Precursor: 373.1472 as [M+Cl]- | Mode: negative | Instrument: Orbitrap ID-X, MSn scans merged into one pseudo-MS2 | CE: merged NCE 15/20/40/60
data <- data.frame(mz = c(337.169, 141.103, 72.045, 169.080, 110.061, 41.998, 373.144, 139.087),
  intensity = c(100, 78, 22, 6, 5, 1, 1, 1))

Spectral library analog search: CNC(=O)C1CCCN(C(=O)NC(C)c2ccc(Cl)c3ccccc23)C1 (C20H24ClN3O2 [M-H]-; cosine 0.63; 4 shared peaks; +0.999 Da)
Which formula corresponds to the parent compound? C16H26N4O2S
Which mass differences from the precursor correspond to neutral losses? ClH (hydrogen chloride) to 337.169
Best-matching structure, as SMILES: CNC(=O)C1CCCN(C(=O)Nc2sc(C)nc2CC(C)C)C1
